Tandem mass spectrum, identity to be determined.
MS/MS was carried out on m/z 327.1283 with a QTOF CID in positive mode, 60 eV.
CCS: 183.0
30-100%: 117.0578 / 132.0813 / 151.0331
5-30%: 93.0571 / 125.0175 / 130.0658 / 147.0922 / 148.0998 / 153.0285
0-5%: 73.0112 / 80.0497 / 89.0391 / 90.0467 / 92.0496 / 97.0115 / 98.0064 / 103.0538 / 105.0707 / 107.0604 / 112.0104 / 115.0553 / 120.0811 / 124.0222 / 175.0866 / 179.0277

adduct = [M+H]+
neutral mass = 326.1201
formula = C17H18N4OS
rdbe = 11
smiles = Cc1csc2nc(CC(=O)NC3CCCc4cnccc43)cn12
